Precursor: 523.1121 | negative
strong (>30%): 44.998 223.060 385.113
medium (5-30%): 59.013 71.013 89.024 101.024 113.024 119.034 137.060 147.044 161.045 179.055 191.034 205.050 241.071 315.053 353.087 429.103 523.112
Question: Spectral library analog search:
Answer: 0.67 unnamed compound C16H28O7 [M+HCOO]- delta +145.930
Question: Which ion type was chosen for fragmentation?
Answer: [M+HCOO]-
Question: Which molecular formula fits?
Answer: C19H26O12S
Question: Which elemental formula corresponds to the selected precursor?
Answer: C20H27O14S-
Question: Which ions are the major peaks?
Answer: 385.113 C17H21O10-; 241.071 C11H13O6-; 223.060 C11H11O5-; 101.024 C4H5O3-; 44.998 CHO2-
Question: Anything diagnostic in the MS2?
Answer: 59.013 = acetate or sugar cross-ring ion
Question: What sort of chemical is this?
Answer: Lipids and lipid-like molecules / Prenol lipids
Question: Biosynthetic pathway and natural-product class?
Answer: Terpenoids; Monoterpenoids; Iridoids monoterpenoids
Question: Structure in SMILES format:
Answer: OC1C(OC2OC=C(C(=O)OC)C3C(O)C=C(COC(=O)SC)C23)OC(CO)C(O)C1O
Question: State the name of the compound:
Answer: Paederosidic acid methyl ester
Question: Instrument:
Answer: Orbitrap ID-X
Question: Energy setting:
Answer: NCE 20/30/60 merged
